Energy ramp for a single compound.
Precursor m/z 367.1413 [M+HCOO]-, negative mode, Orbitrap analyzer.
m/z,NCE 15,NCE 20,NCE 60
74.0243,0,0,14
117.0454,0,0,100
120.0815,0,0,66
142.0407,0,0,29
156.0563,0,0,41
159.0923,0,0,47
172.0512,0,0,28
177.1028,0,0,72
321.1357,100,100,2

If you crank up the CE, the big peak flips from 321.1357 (C18H17N4O2-) to 117.0454 (C7H5N2-).
1. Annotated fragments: 321.1357 C18H17N4O2-, 177.1028 C10H13N2O-, 172.0512 C9H6N3O-, 159.0923 C10H11N2-, 156.0563 C9H6N3-, 142.0407 C8H4N3-, 120.0815 C8H10N-, 117.0454 C7H5N2-
2. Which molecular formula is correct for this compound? C18H18N4O2
3. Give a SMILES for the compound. Cc1cccc(C)c1NC(=O)CNC(=O)c1ccc2[nH]ncc2c1
4. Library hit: N-(2,6-dimethylphenyl)-2-[(1H-indazol-5-yl)formamido]acetamide
